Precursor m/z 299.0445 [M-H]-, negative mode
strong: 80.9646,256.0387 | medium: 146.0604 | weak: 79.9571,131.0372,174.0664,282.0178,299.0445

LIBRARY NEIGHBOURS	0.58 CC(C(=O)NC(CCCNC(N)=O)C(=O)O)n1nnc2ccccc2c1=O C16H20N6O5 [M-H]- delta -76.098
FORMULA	C10H12N4O5S
FRAGMENTS	256.0387 C9H10N3O4S-; 146.0604 C9H8NO-; 80.9646 HO3S-
RDBE	7
CLASS	Organoheterocyclic compounds / Indoles and derivatives
GROUPS	phenol; aniline nitrogen; sulfonic acid; urea; benzene ring
NAME	Carbazochrome sulfonic acid
SMILES	Oc1cc2c(cc1N=NC(N)=O)CC(S(=O)(=O)O)N2C
INSTRUMENT	Orbitrap ID-X
COLLISION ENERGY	NCE 30%
